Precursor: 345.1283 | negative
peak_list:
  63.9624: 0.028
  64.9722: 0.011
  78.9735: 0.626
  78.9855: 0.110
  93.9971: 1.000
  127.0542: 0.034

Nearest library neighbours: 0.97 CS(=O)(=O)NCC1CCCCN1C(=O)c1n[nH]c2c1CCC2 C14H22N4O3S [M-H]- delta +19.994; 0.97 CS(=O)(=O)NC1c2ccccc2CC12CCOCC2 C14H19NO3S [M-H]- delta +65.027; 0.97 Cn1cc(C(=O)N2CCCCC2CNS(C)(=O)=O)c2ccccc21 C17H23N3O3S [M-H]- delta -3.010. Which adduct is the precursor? [M-H]-. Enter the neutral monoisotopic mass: 346.1351. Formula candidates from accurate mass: C18H22N2O3S (+1.3 ppm), C14H28ClFO4S (-7.3 ppm), C11H27N2O6PS (+8.2 ppm); 78 CHNOPSFCl formulas within 10 ppm. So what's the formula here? C18H22N2O3S. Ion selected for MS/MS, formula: C18H21N2O3S-. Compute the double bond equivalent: 9. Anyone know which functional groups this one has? amide, sulfonamide, benzene ring, piperidine. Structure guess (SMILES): CS(=O)(=O)NCC1CCCCN1C(=O)c1ccc2ccccc2c1. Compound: N-{[1-(naphthalene-2-carbonyl)piperidin-2-yl]methyl}methanesulfonamide. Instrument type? Bruker timsTOF Pro 2. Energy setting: 60 eV. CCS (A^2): 184.8.
